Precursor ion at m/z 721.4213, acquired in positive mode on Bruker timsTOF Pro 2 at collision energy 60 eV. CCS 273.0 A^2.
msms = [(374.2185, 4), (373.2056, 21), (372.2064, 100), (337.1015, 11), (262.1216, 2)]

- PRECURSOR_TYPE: [2M+Na]+
- Candidate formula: C19H28FN3O2
- SMILES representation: CC(C)(C)C(NCC(=O)NC1CCCCNC1=O)c1cccc(F)c1
